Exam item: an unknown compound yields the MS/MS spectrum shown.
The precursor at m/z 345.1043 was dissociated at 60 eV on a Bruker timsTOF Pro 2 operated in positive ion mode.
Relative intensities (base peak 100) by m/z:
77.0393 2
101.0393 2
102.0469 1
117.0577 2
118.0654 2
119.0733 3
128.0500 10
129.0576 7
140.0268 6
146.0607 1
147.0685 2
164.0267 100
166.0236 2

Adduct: [M+H]+
From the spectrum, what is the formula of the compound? C15H21ClN2O3S
Structure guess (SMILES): C1CC(C)S(=O)(=O)CCN1C(=O)c1cc(Cl)ccc1NCC
